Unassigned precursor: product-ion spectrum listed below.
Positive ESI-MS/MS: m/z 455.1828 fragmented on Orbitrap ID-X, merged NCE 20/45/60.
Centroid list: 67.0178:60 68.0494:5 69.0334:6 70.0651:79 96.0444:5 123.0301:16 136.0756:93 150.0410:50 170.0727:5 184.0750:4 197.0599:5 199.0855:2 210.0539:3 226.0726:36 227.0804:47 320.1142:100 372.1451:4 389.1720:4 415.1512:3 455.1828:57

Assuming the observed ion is [M+H]+, M is 455.1828 - 1.0073 = 454.1755 Da.
Candidates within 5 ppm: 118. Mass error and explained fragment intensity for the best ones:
C16H24FN10O3P +0.2 ppm, 100%
C18H27F4N4O3P -0.4 ppm, 100%
C25H22N6O3 +0.4 ppm, 100%
C22H31FN2O3S2 -1.1 ppm, 99%
C25H30N2O2S2 +1.4 ppm, 100%
Candidate C25H22N6O3 preferred (+0.4 ppm, RDBE 18); candidates such as C25H30N2O2S2 achieve the same coverage only with more heteroatom kinds.
How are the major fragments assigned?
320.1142 C17H14N5O2+, loss of C8H9NO
226.0726 C11H8N5O+, loss of C14H15NO2
170.0727 C12H10O+, loss of C13H13N6O2
150.0410 C5H4N5O+, loss of C20H19NO2
136.0756 C8H10NO+, loss of C17H13N5O2
96.0444 C5H6NO+, loss of C20H17N5O2
70.0651 C4H8N+, loss of C21H15N5O3; pyrrolinium (proline/pyrrolidine immonium)
69.0334 C4H5O+, loss of C21H18N6O2
67.0178 C4H3O+, loss of C21H20N6O2
The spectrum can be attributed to Tirabrutinib, C25H22N6O3, CC#CC(=O)N1CCC(n2c(=O)n(-c3ccc(Oc4ccccc4)cc3)c3c(N)ncnc32)C1.
